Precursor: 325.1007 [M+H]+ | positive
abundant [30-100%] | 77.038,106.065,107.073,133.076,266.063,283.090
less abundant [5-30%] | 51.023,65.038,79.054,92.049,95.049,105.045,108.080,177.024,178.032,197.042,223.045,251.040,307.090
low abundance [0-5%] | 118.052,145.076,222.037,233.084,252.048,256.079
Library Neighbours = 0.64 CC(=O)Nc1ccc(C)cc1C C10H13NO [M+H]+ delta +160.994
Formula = C18H16N2O2S
Diagnostic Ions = 77.038 = phenyl
Smiles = c1(N(C)N=Cc2sc3ccccc3c2OC(C)=O)ccccc1
Instrument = Orbitrap ID-X, MSn scans merged into one pseudo-MS2
Collision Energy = stepped or merged NCE 15/20/40/60
